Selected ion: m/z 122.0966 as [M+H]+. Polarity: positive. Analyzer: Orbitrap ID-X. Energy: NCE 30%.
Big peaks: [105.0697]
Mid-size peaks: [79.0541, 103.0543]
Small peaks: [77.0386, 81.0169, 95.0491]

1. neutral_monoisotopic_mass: 121.0891
2. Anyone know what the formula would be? C8H11N
3. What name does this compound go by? Phenethylamine
4. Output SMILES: NCCc1ccccc1
